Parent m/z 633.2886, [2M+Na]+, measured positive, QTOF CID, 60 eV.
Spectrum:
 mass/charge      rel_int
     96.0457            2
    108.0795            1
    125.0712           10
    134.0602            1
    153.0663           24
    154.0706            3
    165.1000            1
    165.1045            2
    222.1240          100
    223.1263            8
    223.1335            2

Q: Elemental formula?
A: C14H19N5O3
Q: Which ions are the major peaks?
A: 222.1240 C11H16N3O2+, 153.0663 C7H9N2O2+, 125.0712 C6H9N2O+
Q: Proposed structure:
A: Cc1nc(C2CCCN2Cc2cc(=O)n(C)c(=O)n2C)no1
